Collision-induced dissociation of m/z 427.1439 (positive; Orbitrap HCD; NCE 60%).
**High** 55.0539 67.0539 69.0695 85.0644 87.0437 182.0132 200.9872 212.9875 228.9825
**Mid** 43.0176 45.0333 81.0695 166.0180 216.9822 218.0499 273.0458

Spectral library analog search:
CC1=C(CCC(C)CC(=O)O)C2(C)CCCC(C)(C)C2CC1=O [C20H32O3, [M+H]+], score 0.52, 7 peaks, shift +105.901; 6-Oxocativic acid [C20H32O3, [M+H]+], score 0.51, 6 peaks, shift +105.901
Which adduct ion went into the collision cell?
[M+H]+
Which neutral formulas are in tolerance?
C22H28Cl2O4 (+0.4 ppm), C15H29F3O6S2 (+2.0 ppm), C20H26O8S (+4.2 ppm); 117 CHNOPSFCl formulas within 5 ppm
Molecular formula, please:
C22H28Cl2O4
Formula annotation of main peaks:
212.9875 C10H7Cl2O+, 87.0437 C4H7O2+, 69.0695 C5H9+
Double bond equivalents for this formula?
8
Identify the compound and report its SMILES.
CCCCC1(C2CCCC2)Cc2cc(OCCCC(=O)O)c(Cl)c(Cl)c2C1=O
Known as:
DCPIB
